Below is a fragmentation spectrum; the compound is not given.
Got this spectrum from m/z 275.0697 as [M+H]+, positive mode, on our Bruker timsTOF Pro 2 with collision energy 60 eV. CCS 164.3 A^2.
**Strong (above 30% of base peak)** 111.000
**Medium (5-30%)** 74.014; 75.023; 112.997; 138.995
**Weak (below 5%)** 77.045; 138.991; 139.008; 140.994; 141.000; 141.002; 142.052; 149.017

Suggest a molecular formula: C13H11ClN4O. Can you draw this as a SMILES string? c1(C(=O)Nc2ccn(CCC#N)n2)ccc(Cl)cc1.
